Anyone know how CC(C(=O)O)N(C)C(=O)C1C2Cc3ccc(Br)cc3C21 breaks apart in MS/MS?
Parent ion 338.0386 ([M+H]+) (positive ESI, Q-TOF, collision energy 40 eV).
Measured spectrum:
104.072:2[C4H10NO2+] 128.063:100[C10H8+] 156.057:77[C11H8O+] 192.967:3[C9H6Br+] 206.980:10[C10H8Br+] 234.976:9[C11H8BrO+]
CCS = 174.8
